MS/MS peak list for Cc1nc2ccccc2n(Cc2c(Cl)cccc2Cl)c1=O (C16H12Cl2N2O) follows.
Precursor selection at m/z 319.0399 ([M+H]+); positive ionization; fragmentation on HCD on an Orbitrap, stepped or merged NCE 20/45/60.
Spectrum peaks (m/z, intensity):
BIG PEAKS (> 30 %) | 158.9762 [C7H5Cl2+] / 160.0630 [C9H8N2O+] / 319.0397 [C16H13Cl2N2O+]
MID-SIZE PEAKS (5–30 %) | 132.0680 [C8H8N2+]
SMALL PEAKS (≤ 5 %) | 84.9594 / 122.9994 [C7H4Cl+] / 131.0602 [C8H7N2+] / 180.9841 / 219.0918 [C15H11N2+] / 283.0640 [C16H12ClN2O+]
